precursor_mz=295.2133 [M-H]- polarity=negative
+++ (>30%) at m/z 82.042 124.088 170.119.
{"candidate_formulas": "C15H28N4O2 (-2.2 ppm), C8H25FN10O (+3.0 ppm), C13H27F3N4 (+6.1 ppm); 7 CHNOPSFCl formulas within 10 ppm", "formula": "C15H28N4O2", "precursor_ion": "C15H27N4O2-", "smiles": "CCCC(O)(CCC)CNC(=O)Nc1ccnn1C(C)C", "instrument": "Bruker timsTOF Pro 2", "collision_energy": "20/40/60 eV combined", "ccs": "179.3"}
